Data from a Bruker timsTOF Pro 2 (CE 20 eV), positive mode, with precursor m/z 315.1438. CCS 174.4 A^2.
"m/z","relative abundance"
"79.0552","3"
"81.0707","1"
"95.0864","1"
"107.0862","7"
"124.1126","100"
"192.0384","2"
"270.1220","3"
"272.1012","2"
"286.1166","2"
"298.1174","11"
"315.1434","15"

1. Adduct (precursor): [M+H]+
2. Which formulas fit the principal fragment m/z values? 298.1174 C14H15F3N3O+; 270.1220 C13H15F3N3+; 124.1126 C8H14N+
3. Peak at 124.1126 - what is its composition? C8H14N+
4. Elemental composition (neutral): C14H17F3N4O
5. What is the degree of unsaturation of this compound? 7
6. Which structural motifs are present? amide, primary amine, pyrimidine, trifluoromethyl
7. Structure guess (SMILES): c1c(C(=O)NC2CCC3(CC2)CC3N)ncnc1C(F)(F)F
